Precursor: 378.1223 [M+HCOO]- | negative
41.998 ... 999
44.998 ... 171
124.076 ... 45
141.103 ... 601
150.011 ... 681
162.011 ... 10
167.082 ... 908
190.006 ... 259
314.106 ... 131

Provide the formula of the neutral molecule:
C17H20ClN3O2
Inferred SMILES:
N(C(=O)Cn1ccc2ccc(Cl)cc21)C1(C(N)=O)CCCCC1
Instrument:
Orbitrap ID-X
Energy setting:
60% (normalized)
